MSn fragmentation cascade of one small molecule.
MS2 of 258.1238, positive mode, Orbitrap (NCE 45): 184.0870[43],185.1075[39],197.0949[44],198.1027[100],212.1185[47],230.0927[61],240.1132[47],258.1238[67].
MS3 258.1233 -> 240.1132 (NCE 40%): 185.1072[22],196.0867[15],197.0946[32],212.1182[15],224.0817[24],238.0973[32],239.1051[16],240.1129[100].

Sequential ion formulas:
C14H16N3O2+ -(H2O)-> C14H14N3O+
Q: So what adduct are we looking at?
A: [M+H]+
Q: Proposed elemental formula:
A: C14H15N3O2
Q: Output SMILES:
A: Cn1nc(C2CC2)c2c(C(=O)O)cc(C3CC3)nc21
